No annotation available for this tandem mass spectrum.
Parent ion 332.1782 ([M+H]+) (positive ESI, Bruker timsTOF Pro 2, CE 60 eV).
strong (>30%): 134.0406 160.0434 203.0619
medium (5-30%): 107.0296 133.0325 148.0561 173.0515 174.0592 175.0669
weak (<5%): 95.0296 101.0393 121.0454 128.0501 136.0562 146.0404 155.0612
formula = C18H22FN3O2
smiles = CCOC1CCN(C(=O)c2cc(C)n(-c3ccc(F)cc3)n2)CC1
